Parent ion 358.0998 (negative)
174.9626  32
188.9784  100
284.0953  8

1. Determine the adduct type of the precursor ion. [M-H]-
2. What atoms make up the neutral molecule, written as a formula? C15H22ClN3O3S
3. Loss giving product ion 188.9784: C8H15N3O
4. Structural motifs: sulfone; tertiary amine; urea; benzene ring; piperazine; aryl chloride
5. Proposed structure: CCN1CCN(C(=O)NCCS(=O)(=O)c2ccc(Cl)cc2)CC1
6. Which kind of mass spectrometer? Orbitrap ID-X
7. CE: NCE 15
